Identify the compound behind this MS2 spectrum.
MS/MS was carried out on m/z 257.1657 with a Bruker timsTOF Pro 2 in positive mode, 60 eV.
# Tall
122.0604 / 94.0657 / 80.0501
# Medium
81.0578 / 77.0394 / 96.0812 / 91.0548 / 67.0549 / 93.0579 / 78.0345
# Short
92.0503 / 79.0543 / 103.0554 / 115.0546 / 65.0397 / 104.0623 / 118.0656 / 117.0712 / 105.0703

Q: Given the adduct [M+H]+, what is the neutral mass? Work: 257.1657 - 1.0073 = 256.1584 Da.
Mass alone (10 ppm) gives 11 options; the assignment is C16H20N2O, error +3.4 ppm, RDBE 8.
Main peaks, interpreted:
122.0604 C7H8NO+, loss of C9H13N
94.0657 C6H8N+, loss of C10H13NO
81.0578 C5H7N+, loss of C11H14NO
80.0501 C5H6N+, loss of C11H15NO
77.0394 C6H5+, loss of C10H16N2O; phenyl
Parts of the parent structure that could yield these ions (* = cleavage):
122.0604 *C(=O)c1ccc(C)n1C
94.0657 *c1ccc(C)n1C
Compound: CCc1cc(NC(=O)c2ccc(C)n2C)ccc1C; Formula: C16H20N2O
